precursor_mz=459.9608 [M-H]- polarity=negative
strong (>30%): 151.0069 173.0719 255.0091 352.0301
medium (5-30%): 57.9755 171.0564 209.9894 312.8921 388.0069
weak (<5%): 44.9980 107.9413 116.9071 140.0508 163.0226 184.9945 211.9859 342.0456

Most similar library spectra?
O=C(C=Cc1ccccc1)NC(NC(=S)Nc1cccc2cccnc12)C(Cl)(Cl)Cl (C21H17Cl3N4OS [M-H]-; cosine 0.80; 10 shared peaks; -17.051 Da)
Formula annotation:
C18H15Cl4N3OS
Annotated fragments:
352.0301 C18H11ClN3OS-; 255.0091 C11H9Cl2N2O-; 173.0719 C10H9N2O-
What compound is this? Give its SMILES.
C(=S)(Nc1ccc(Cl)cc1)NC(NC(=O)C=Cc1ccccc1)C(Cl)(Cl)Cl
Instrument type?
Orbitrap ID-X
Collision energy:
NCE 20
